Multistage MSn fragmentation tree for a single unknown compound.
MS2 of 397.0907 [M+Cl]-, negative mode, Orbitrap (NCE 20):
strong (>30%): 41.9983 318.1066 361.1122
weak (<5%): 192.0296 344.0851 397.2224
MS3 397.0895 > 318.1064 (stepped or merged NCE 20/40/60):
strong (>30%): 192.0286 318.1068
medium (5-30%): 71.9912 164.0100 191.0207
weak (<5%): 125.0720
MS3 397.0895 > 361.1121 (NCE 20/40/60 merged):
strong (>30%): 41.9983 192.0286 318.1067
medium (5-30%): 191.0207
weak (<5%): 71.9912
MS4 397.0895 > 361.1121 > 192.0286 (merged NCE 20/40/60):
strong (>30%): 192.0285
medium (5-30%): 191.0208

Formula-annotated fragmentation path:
C17H19ClFN4O2S- -(CH2ClNO)-> C16H17FN3OS-
C17H19ClFN4O2S- -(ClH)-> C17H18FN4O2S- -(C7H11N3O2)-> C10H7FNS-
Assigned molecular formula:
C17H19FN4O2S
Compound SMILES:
NC(=O)Nc1cc(-c2cccc(F)c2)sc1C(=O)NC1CCCNC1
